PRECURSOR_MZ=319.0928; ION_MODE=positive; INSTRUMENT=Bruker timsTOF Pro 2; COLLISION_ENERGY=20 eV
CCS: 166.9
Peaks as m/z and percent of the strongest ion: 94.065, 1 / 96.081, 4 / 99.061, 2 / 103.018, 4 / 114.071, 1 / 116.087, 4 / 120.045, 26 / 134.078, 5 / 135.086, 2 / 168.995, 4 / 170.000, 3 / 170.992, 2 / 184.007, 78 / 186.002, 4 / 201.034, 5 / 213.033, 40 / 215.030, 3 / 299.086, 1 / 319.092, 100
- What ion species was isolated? [M+H]+
- Neutral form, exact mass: 318.0850
- PRECURSOR_FORMULA: C13H17F2N2O3S+
- What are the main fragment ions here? 213.033 C8H9N2O3S+, 184.007 C7H6NO3S+, 168.995 C7H5O3S+, 134.078 C6H10F2N+, 120.045 C7H6NO+, 116.087 C6H11FN+, 103.018 C7H3O+, 96.081 C6H10N+
- The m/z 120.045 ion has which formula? C7H6NO+
- Proposed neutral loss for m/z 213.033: C5H8F2
- Molecular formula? C13H16F2N2O3S
- How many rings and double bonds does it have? 6
- Detected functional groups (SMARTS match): amide, sulfonamide, benzene ring
- Proposed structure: CC1(CC(F)F)CN(S(=O)(=O)c2ccc(C(N)=O)cc2)C1
